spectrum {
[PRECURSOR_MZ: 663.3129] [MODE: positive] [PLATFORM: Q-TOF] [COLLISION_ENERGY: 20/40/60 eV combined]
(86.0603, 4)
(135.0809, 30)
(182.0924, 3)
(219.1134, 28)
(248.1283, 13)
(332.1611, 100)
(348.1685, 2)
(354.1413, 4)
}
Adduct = [2M+H]+
Neutral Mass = 331.1532
Formula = C17H21N3O4
Fragments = 332.1611 C17H22N3O4+, 248.1283 C14H18NO3+, 135.0809 C9H11O+
Smiles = CCc1ccc(OCC(=O)N2CCOCC2c2nnc(C)o2)cc1
